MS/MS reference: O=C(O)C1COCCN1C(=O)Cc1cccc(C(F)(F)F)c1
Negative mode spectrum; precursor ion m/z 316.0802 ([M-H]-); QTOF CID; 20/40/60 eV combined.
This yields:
strong (>30%): 130.051 159.043 185.022
medium (5-30%): 165.017 272.091 316.081
weak (<5%): 145.010 203.033
Collision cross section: 170.7
